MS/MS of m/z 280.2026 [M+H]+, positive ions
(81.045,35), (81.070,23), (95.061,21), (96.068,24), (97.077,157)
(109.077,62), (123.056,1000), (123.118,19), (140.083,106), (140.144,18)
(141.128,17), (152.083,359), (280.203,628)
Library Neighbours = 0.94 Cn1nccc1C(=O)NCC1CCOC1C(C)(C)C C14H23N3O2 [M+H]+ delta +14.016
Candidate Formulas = C15H25N3O2 (+2.3 ppm), C10H26ClN7 (+5.4 ppm), C8H22FN9O (+7.8 ppm), C12H29N3O2S (-9.8 ppm); 8 CHNOPSFCl formulas within 10 ppm
Formula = C15H25N3O2
Fragments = 152.083 C7H10N3O+; 140.083 C6H10N3O+; 123.056 C6H7N2O+; 97.077 C5H9N2+; 81.045 C4H5N2+
Rdbe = 5
Smiles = Cc1cc(C(=O)NCC2CCOC2C(C)(C)C)n(C)n1
Instrument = Bruker timsTOF Pro 2
Collision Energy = 20/40/60 eV combined
Ccs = 174.6
